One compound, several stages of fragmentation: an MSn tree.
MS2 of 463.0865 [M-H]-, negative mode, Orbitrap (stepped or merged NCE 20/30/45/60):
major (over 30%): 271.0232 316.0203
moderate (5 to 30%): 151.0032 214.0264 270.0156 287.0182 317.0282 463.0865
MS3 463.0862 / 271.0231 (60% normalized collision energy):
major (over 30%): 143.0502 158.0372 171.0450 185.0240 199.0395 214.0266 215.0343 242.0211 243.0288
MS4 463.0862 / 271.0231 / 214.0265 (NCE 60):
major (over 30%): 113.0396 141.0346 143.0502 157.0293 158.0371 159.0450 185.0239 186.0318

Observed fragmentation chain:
C21H19O12-, minus C7H12O6 gives C14H7O6-, minus C2HO2 gives C12H6O4-
1. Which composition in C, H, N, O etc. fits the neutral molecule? C21H20O12
2. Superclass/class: Flavonoid glycosides
3. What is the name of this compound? Myricitrin
4. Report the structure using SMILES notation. CC1OC(Oc2c(-c3cc(O)c(O)c(O)c3)oc3cc(O)cc(O)c3c2=O)C(O)C(O)C1O
